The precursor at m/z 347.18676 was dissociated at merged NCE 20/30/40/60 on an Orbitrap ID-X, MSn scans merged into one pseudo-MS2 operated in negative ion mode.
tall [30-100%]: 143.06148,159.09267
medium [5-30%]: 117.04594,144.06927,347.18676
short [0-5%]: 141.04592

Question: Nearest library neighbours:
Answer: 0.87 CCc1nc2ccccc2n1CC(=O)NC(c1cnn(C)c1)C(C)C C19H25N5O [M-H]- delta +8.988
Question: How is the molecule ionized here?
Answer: [M-H]-
Question: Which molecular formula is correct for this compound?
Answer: C21H24N4O
Question: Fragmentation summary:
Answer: 159.09267 C10H11N2-, 144.06927 C9H8N2-, 143.06148 C9H7N2-
Question: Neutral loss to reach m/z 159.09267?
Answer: C11H12N2O
Question: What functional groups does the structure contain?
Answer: urea; benzene ring; imidazole
Question: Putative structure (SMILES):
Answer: Cc1ccc(NC(=O)N2CC(n3c(C(C)C)nc4ccccc43)C2)cc1
